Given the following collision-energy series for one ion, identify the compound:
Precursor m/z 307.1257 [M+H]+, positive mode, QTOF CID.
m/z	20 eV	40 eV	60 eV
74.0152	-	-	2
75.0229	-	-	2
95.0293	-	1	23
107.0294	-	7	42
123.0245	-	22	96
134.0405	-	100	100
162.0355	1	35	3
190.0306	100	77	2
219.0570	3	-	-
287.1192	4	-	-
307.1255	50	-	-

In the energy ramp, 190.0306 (C10H5FNO2+) starts as the base peak and 134.0405 (C8H5FN+) ends as it.
formula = C16H16F2N2O2
smiles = CC1CCN(C(=O)c2ncoc2-c2ccccc2F)CC1F
